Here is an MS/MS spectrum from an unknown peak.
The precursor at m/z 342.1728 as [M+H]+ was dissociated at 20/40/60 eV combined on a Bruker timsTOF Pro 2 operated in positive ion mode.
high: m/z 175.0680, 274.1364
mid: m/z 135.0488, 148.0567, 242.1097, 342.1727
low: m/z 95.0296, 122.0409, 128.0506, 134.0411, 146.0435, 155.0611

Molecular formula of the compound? C18H20FN5O
Structure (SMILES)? COC1CC(c2ncc[nH]2)N(Cc2ccn(-c3ccccc3F)n2)C1
